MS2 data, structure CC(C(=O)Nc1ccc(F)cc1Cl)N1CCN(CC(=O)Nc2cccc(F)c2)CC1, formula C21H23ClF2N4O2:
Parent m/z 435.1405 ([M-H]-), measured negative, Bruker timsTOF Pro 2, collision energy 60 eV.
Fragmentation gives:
> 30 %	110.042 [C6H5FN-],144.002 [C6H4ClFN-]
5–30 %	136.021 [C7H3FNO-],236.121 [C12H15FN3O-]
≤ 5 %	108.025 [C6H3FN-],234.101,262.136 [C14H17FN3O-],262.143,268.067
Collision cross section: 200.0
